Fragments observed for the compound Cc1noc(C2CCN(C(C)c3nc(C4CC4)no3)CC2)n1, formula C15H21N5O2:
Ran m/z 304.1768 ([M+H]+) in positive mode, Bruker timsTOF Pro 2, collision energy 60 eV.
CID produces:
110.097 | 100 C7H12N+
81.070 | 59 C6H9+
82.065 | 47 C5H8N+
83.024 | 39 C3H3N2O+
138.092 | 35 C8H12NO+
79.055 | 25 C6H7+
120.081 | 21
94.065 | 19
91.055 | 13 C7H7+
108.081 | 13 C7H10N+
109.088 | 12 C7H11N+
67.054 | 10 C5H7+
137.108 | 10 C8H13N2+
194.127 | 9 C10H16N3O+
96.081 | 8 C6H10N+
77.039 | 8
